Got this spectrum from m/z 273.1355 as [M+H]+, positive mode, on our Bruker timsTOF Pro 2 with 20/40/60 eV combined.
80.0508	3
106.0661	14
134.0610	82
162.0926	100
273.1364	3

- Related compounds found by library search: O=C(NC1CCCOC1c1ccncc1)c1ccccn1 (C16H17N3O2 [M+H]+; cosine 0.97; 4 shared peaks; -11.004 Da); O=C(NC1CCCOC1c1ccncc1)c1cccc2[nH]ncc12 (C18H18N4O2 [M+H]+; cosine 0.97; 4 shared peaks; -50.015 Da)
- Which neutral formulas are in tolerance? C11H17FN4O3 (-0.9 ppm), C14H16N4O2 (+3.3 ppm), C14H24OS2 (+5.0 ppm); 19 CHNOPSFCl formulas within 10 ppm
- Based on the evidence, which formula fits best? C14H16N4O2
- Elemental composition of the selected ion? C14H17N4O2+
- What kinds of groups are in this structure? amide, pyridine, pyrazole
- What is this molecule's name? N-[(2R,3S)-2-(pyridin-4-yl)oxan-3-yl]-1H-pyrazole-3-carboxamide
- Give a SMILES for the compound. O=C(NC1CCCOC1c1ccncc1)c1cc[nH]n1
